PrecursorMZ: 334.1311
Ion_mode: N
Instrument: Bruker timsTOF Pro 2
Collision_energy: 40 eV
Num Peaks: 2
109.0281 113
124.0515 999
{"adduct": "[M-H]-", "neutral_mass": "335.1382", "formula": "C18H17N5O2", "smiles": "n1ccc(NC(=O)NC(c2ccccc2)c2ccncc2)nc1OC"}
